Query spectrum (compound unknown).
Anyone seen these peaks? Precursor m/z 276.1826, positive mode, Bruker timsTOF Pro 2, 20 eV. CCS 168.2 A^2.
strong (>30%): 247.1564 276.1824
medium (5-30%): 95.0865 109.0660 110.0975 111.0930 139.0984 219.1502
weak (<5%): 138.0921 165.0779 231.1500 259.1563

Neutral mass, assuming [M+H]+: 276.1826 - 1.0073 = 275.1753 Da.
Note: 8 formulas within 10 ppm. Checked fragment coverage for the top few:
C11H22FN5O2 -1.6 ppm, 98%
C14H21N5O +2.6 ppm, 100%
C12H26N3O2P -3.4 ppm, 100%
C13H26ClN3O -4.1 ppm, 83%
C13H25NO5 +7.5 ppm, 71%
Rather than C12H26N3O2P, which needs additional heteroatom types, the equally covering C14H21N5O is selected (+2.6 ppm, RDBE 7).
Given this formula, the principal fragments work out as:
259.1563 C14H19N4O+, loss of ammonia (H3N)
247.1564 C13H19N4O+, loss of CH3N
139.0984 C6H11N4+, loss of C8H11NO
138.0921 C8H12NO+, loss of C6H10N4
111.0930 C6H11N2+, loss of C8H11N3O
110.0975 C7H12N+, loss of C7H10N4O
109.0660 C7H9O+, loss of C7H13N5
95.0865 C7H11+, loss of C7H11N5O
Give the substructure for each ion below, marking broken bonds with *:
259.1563 *CC1(C(*)C(=O)N2CCCn3nncc3C2)CCCC1
247.1564 *C(C(=O)N1CCCn2nncc2C1)C1(*)CCCC1
139.0984 *N1CCCn2nncc2C1
138.0921 *C(=O)C1NCC12CCCC2
Annotation: O=C(C1NCC12CCCC2)N1CCCn2nncc2C1, C14H21N5O
